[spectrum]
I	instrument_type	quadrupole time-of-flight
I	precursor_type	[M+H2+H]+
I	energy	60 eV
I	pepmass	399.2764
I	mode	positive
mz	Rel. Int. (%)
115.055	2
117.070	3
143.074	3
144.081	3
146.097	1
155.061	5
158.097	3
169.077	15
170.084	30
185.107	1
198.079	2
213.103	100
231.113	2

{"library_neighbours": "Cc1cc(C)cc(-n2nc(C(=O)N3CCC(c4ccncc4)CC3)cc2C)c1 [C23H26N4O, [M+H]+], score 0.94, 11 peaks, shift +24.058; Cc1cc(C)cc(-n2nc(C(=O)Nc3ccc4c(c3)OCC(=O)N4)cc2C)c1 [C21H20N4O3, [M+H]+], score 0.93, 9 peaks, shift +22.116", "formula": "C23H32N4O2", "fragments": "213.103 C13H13N2O+; 170.084 C11H10N2+; 169.077 C11H9N2+", "smiles": "C1CCC(C2CC(N)CCO2)CN1C(=O)c1cc(C)n(-c2cc(C)cc(C)c2)n1"}
